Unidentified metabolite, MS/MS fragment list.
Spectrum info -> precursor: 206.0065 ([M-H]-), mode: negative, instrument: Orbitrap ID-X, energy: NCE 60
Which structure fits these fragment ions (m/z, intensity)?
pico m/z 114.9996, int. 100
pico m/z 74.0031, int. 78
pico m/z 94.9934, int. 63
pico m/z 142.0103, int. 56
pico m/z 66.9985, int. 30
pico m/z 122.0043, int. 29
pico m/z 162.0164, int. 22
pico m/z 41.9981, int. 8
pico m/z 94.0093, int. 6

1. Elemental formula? C7H4F3NO3
2. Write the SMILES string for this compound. C(=O)(O)c1cc(C(F)(F)F)c[nH]c1=O
